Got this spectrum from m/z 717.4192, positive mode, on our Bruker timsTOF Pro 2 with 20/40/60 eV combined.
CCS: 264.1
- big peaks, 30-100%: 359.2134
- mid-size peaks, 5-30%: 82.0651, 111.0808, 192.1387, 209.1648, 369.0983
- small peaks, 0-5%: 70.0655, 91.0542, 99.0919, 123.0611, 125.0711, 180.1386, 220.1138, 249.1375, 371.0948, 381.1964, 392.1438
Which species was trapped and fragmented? [2M+H]+. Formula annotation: C21H27FN2O2. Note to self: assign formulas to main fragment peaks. 359.2134 C21H28FN2O2+; 209.1648 C12H21N2O+; 192.1387 C12H18NO+; 111.0808 C7H11O+; 82.0651 C5H8N+. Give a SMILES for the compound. C12CN(C(=O)C3CC3CCC)CC1C2NC(=O)CCc1ccccc1F.
